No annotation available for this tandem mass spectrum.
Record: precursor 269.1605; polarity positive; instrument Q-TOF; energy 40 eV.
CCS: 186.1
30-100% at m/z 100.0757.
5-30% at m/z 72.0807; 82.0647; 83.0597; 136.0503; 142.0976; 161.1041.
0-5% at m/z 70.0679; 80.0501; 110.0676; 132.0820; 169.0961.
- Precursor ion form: [M+H]+
- Major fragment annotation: 142.0976 C6H12N3O+; 100.0757 C5H10NO+; 83.0597 C4H7N2+; 82.0647 C5H8N+; 72.0807 C4H10N+
- Composition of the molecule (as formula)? C12H20N4O3
- Calc. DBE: 5
- SMILES: O=C(Nc1cnn(CCOC)c1)C1NCCOC1C
